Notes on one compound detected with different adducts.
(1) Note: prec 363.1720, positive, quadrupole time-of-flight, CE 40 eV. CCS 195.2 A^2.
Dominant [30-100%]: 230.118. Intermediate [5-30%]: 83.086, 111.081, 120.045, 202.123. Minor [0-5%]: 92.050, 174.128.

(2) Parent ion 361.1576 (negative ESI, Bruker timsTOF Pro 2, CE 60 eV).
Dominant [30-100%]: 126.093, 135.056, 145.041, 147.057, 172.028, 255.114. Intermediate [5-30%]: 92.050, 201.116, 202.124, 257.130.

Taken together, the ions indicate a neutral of 362.1647 from 363.1720 as [M+H]+; 362.1649 from 361.1576 as [M-H]-.
Molecular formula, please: C19H23FN2O4. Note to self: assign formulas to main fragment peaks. from the [M-H]- precursor, 255.114 C15H15N2O2-; 147.057 C8H7N2O-; 145.041 C8H5N2O-; 135.056 C7H7N2O-; 126.093 C7H12NO-. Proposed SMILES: O=C(Nc1cccc(C(=O)N2CCC(F)(C(=O)O)C2)c1)C1CCCCC1. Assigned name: 1-(3-cyclohexaneamidobenzoyl)-3-fluoropyrrolidine-3-carboxylic acid.
